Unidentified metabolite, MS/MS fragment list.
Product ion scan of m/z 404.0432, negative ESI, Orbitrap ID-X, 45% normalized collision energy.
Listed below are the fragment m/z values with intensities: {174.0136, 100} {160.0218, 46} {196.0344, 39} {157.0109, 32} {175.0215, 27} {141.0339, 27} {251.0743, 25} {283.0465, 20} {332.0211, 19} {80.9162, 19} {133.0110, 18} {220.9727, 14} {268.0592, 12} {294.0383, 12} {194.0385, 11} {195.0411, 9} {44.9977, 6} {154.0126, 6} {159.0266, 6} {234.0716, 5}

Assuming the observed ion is [M-H]-, M is 404.0432 + 1.0073 = 405.0505 Da.
Taking C19H16FNO4S2 from the 110 candidates at 5 ppm (0.0 ppm error, RDBE 12).
Formulas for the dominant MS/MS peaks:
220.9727 C10H5O2S2-, loss of C9H10FNO2
196.0344 C13H8S-, loss of C6H7FNO4S
175.0215 C10H7OS-, loss of C9H8FNO3S
174.0136 C10H6OS-, loss of C9H9FNO3S
159.0266 C10H7S-, loss of C9H8FNO4S
157.0109 C10H5S-, loss of C9H10FNO4S
44.9977 CHO2-, loss of C18H14FNO2S2
Observed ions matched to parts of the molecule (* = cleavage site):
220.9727 *c1scc(-c2ccccc2)c1S(*)(=O)=O
159.0266 *c1scc(-c2ccccc2)c1*
157.0109 *c1scc(-c2ccccc2)c1*
Conclusion: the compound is c1ccc(F)c(NS(=O)(=O)c2c(-c3ccccc3)csc2C(=O)OCC)c1, formula C19H16FNO4S2.
Exact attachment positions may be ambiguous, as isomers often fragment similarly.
